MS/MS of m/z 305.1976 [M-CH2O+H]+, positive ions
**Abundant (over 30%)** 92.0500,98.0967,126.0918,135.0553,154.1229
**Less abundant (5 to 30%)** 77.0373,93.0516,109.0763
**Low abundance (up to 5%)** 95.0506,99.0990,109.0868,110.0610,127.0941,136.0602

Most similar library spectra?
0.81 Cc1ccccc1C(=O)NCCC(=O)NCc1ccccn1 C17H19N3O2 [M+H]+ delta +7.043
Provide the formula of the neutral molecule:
C17H26N4O3
Write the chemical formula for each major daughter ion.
135.0553 C7H7N2O+; 126.0918 C7H12NO+; 109.0763 C6H9N2+; 98.0967 C6H12N+; 95.0506 C6H7O+; 92.0500 C6H6N+; 77.0373 C6H5+
Predicted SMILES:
CCOC1CCN(C(=O)NCCC(=O)Nc2ccc(C)cn2)CC1
Which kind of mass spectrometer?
Bruker timsTOF Pro 2
Which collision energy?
60 eV
Collision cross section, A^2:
174.1
